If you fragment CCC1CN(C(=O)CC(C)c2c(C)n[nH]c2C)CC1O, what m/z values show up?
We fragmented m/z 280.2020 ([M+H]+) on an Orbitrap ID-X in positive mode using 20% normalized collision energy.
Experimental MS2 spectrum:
│ m/z │ height │ ion │
│ 86.0962 │ 0.16 │ C5H12N+ │
│ 116.1068 │ 0.42 │ C6H14NO+ │
│ 123.0914 │ 0.81 │ C7H11N2+ │
│ 280.2022 │ 1.00 │ C15H26N3O2+ │
